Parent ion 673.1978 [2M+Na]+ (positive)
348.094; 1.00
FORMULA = C15H14F3N3O2
INSTRUMENT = Bruker timsTOF Pro 2
COLLISION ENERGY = 20 eV
CCS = 292.2
